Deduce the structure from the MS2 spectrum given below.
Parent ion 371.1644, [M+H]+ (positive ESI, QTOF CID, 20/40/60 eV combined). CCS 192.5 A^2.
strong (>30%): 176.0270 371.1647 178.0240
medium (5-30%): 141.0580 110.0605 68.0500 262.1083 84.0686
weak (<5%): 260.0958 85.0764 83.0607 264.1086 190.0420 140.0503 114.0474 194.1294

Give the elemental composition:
C20H23ClN4O
SMILES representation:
Cc1noc(C)c1CN1CCN(Cc2ccc(Cl)c3cccnc23)CC1
Identify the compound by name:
5-chloro-8-({4-[(3,5-dimethyl-1,2-oxazol-4-yl)methyl]piperazin-1-yl}methyl)quinoline
